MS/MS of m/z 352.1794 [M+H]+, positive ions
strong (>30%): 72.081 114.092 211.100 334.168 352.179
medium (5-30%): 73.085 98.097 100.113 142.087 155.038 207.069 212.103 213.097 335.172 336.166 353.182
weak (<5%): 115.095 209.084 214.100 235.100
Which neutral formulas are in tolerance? C18H26ClN3O2 (+2.2 ppm), C16H31ClNO3P (-2.5 ppm), C17H31Cl2NO2 (-3.0 ppm), C15H26FNO7 (+8.0 ppm); 42 CHNOPSFCl formulas within 10 ppm. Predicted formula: C18H26ClN3O2. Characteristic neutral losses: H2O (water) to 334.168. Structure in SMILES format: O=C(C)NC(C(=O)Nc1cc(Cl)ccc1N1CCCCC1)C(C)C. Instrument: Bruker timsTOF Pro 2. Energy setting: stepped 20/40/60 eV. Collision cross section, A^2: 182.4.
